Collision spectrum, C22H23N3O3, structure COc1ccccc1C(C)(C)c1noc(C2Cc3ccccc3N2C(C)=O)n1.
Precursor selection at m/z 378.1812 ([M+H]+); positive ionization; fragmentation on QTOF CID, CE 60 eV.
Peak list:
174.0921;10 | 159.0684;6 = C10H9NO+ | 149.0968;5 = C10H13O+ | 134.0606;5 = C8H8NO+ | 121.0654;54 | 118.0658;100 = C8H8N+ | 117.0582;4 = C8H7N+ | 115.0553;5 = C9H7+ | 93.0704;4 = C7H9+ | 91.0545;67 = C7H7+ | 77.0392;6 = C6H5+
